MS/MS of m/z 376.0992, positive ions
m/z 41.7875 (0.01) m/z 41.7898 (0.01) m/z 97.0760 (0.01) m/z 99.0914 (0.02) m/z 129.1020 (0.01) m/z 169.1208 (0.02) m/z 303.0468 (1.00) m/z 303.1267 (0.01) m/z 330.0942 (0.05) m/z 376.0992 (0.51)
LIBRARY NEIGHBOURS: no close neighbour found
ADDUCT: [M+H]+
FORMULA: C14H21N3O5S2
PRECURSOR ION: C14H22N3O5S2+
NEUTRAL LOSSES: CH2O2 (formic acid (or H2O + CO)) to 330.0942
SMILES: O=S(=O)(c1cc(C(=O)O)sc1C)N1CCN(CC(=O)NCC)CC1
INSTRUMENT: Orbitrap ID-X
COLLISION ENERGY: NCE 20
